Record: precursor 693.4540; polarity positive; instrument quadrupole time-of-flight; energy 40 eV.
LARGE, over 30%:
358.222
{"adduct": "[2M+Na]+", "formula": "C17H29N5O2"}
